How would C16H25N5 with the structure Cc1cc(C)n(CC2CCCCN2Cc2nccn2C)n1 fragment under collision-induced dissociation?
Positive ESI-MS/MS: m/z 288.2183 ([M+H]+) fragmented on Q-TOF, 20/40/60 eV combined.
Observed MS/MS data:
High (30-100%): [110.0968 [C7H12N+]; 288.2188 [C16H26N5+]; 95.0607 [C5H7N2+]; 206.1657 [C12H20N3+]; 82.0653 [C5H8N+]]
Mid (5-30%): [192.1489 [C11H18N3+]; 191.1295]
Low (0-5%): [98.0966 [C6H12N+]; 94.0653 [C6H8N+]]
Collision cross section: 165.3
